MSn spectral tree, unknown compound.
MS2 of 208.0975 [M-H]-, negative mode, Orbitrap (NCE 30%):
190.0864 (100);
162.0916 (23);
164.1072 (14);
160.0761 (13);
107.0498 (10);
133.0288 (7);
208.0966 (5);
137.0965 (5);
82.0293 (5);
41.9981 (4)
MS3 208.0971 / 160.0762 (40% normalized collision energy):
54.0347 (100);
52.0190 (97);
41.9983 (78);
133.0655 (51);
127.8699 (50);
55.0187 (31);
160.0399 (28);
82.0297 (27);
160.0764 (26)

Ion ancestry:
C11H14NO3-, minus CH4O2 gives C10H10NO-
Q: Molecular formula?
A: C11H15NO3
Q: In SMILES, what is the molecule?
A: O=C(O)C1CC=CCC1C(=O)NC1CC1
